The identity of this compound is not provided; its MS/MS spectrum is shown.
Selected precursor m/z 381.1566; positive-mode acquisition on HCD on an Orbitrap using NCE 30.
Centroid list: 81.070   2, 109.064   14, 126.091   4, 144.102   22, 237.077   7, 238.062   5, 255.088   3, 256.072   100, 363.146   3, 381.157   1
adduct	[M+H]+
formula	C20H20N4O4
smiles	O=C(NC1CCCCC1C(=O)O)c1c[nH]n2c(=O)cc(-c3ccccc3)nc12
